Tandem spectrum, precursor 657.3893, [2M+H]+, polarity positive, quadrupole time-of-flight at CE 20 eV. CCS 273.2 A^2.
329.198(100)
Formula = C18H24N4O2
Fragments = 329.198 C18H25N4O2+
